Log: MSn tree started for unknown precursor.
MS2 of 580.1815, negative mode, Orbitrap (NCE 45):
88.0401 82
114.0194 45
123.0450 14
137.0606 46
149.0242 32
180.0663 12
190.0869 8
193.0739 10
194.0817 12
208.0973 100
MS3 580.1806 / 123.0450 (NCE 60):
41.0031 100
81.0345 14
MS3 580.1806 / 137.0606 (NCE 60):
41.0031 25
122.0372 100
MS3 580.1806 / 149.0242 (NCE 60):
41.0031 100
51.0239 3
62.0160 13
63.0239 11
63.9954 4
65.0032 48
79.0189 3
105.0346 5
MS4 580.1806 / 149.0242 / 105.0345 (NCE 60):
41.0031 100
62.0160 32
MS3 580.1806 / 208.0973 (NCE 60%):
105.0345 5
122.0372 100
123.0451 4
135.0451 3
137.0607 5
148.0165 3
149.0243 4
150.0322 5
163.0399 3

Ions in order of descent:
C30H30NO11-, minus C23H23NO9 gives C7H7O2-
C30H30NO11-, minus C22H21NO9 gives C8H9O2-
C30H30NO11-, minus C22H25NO8 gives C8H5O3-, minus CO2 gives C7H5O-
C30H30NO11-, minus C19H16O8 gives C11H14NO3-
{"adduct": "[M-H]-", "formula": "C30H31NO11", "class": "Phenylpropanoids and polyketides / Depsides and depsidones", "smiles": "COc1cc(C)c(C(=O)Oc2cc(C)c(C(=O)Oc3cc(C)c(C(=O)NC(C)C(=O)O)c(O)c3)c(OC)c2)c(OC)c1", "name": "Amidepsine E"}
